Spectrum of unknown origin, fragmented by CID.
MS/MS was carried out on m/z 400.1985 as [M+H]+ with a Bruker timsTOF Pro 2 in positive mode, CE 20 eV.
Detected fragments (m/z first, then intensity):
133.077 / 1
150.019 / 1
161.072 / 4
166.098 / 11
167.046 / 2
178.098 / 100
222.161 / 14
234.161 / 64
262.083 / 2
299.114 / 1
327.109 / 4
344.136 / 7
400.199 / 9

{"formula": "C20H25N5O4", "smiles": "Cn1cc(C2C(CNC(=O)c3cncc(C(=O)O)c3)CC(=O)N2C(C)(C)C)cn1"}
